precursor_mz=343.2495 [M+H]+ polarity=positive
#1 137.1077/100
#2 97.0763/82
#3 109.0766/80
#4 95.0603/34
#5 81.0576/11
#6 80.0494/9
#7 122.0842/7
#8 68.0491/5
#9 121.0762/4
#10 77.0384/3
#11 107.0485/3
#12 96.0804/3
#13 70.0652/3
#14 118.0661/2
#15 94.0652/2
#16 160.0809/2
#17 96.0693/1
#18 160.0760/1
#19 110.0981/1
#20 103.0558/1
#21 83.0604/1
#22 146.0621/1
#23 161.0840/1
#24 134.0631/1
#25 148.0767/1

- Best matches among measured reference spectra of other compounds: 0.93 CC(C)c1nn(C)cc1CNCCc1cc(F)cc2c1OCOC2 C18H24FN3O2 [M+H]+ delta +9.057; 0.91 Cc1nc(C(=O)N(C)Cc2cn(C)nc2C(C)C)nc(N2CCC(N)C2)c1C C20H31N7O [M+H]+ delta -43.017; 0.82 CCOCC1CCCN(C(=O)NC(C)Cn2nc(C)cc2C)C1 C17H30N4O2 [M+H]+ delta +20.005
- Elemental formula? C20H30N4O
- Identify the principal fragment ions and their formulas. 137.1077 C8H13N2+; 109.0766 C6H9N2+; 97.0763 C5H9N2+; 95.0603 C5H7N2+; 81.0576 C5H7N+
- Telltale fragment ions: 77.0384 = phenyl
- SMILES: COc1cccc(N2CCC(NCc3cn(C)nc3C(C)C)CC2)c1
- What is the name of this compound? 1-(3-methoxyphenyl)-N-{[1-methyl-3-(propan-2-yl)-1H-pyrazol-4-yl]methyl}piperidin-4-amine
- Instrument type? Bruker timsTOF Pro 2
- CE: 60 eV
- CCS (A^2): 186.0
